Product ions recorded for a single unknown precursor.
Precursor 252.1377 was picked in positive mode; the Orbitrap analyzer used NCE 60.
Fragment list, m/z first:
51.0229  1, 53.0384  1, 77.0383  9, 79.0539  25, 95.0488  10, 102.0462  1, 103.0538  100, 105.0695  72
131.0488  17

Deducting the [M+H]+ adduct from the precursor gives 252.1377 - 1.0073 = 251.1304 Da.
Accurate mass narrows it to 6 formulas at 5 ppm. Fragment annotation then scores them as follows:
C7H15F2N7O -0.8 ppm, 96%
C17H17NO -2.4 ppm, 100%
C12H17F4N +2.8 ppm, 11%
C10H14FN7 +3.8 ppm, 88%
C17H17NO is favoured by the fragmentation data (-2.4 ppm; RDBE 10).
Fragments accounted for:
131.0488 C9H7O+, loss of C8H11N
105.0695 C8H9+, loss of C9H9NO
103.0538 C8H7+, loss of C9H11NO
79.0539 C6H7+, loss of C11H11NO
77.0383 C6H5+, loss of C11H13NO; phenyl
Substructure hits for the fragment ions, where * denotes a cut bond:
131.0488 *C(=O)C=Cc1ccccc1
105.0695 *CCc1ccccc1
103.0538 *C=Cc1ccccc1
What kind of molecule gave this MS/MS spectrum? Phenylpropanoids and polyketides > Cinnamic acids and derivatives > Cinnamic acid amides
Dominant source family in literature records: Asteraceae
The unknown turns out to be N-Phenethylcinnamamide; its formula is C17H17NO and its SMILES is O=C(C=Cc1ccccc1)NCCc1ccccc1.
